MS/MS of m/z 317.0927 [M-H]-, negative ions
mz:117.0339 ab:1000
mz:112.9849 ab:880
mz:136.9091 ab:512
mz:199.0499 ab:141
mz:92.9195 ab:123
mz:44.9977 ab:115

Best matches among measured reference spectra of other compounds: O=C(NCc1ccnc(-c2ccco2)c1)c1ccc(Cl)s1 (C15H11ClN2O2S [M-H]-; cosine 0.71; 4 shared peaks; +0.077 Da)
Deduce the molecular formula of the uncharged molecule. C19H14N2O3
Q: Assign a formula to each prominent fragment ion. 117.0339 C8H5O-
Structural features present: amide, benzene ring, pyridine, furan
What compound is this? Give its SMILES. c1occc1-c1cncc(CNC(=O)c2cc3ccccc3o2)c1
Which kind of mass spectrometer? Orbitrap ID-X
CE: 30% (normalized)
